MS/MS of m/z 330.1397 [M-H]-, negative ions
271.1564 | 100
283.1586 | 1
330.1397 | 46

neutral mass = 331.1467
candidate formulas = C16H21N5OS (+0.9 ppm), C14H28Cl2FNO2 (-3.4 ppm), C18H19F2N3O (-8.0 ppm), C16H26FNOS2 (+9.0 ppm); 41 CHNOPSFCl formulas within 10 ppm
formula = C16H21N5OS
precursor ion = C16H20N5OS-
smiles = CN(C)c1cccc(C2CCCN2CC(=O)Nc2nncs2)c1
instrument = Bruker timsTOF Pro 2
collision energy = 20/40/60 eV combined
ccs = 181.8
